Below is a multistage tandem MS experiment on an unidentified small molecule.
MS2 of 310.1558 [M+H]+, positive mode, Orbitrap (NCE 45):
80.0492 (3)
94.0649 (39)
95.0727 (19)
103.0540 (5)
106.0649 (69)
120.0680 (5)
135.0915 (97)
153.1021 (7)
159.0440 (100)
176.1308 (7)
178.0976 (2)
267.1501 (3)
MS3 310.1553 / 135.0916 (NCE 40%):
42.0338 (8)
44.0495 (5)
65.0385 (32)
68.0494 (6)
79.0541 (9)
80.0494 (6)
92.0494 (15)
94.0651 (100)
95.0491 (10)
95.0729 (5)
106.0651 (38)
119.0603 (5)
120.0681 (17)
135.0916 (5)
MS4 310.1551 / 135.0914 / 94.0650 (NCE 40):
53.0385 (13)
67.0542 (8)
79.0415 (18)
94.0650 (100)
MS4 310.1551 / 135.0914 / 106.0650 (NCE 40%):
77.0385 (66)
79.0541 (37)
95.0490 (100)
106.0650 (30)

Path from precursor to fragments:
C18H20N3O2+, minus C10H9NO2 gives C8H11N2+, minus C2H3N gives C6H8N+
C18H20N3O2+, minus C10H9NO2 gives C8H11N2+, minus CH3N gives C7H8N+
Q: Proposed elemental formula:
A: C18H19N3O2
Q: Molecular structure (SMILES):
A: Cc1c(C(=O)NCc2cccc(N(C)C)n2)oc2ccccc12
